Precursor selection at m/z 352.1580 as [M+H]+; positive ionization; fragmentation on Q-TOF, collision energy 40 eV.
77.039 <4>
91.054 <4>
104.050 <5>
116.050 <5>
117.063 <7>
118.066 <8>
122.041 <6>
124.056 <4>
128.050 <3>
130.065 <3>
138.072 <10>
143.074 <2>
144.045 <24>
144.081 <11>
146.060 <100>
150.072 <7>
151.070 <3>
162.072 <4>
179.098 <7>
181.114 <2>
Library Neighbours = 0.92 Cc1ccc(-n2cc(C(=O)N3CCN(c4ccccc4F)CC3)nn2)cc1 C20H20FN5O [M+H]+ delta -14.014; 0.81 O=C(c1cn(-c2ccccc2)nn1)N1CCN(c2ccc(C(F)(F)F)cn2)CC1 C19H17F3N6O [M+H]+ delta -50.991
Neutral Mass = 351.1495
Formula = C19H18FN5O
Precursor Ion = C19H19FN5O+
Rdbe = 13
Smiles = O=C(c1cn(-c2ccccc2)nn1)N1CCN(c2ccccc2F)CC1
